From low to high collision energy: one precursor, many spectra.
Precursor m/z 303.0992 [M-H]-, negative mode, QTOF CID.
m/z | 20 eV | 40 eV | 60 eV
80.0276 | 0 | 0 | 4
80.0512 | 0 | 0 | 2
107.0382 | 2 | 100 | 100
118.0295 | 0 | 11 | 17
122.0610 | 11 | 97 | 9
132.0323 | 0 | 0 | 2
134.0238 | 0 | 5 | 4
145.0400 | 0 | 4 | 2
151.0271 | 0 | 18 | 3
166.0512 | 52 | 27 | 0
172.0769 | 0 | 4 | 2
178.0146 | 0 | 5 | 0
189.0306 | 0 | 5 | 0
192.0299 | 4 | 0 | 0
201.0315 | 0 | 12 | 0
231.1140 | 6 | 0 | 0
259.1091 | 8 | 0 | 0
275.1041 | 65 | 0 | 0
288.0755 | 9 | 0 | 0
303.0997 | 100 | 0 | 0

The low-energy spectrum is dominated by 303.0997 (C15H15N2O5-), the high-energy spectrum by 107.0382 (C6H5NO-).
Top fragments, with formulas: 275.1041 C14H15N2O4-, 201.0315 C10H5N2O3-, 166.0512 C8H8NO3-, 151.0271 C7H5NO3-, 122.0610 C7H8NO-, 118.0295 C7H4NO-, 107.0382 C6H5NO-
Formula: C15H16N2O5
Molecular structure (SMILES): COc1cc(NC(=O)c2ncoc2C(C)C)ccc1C(=O)O
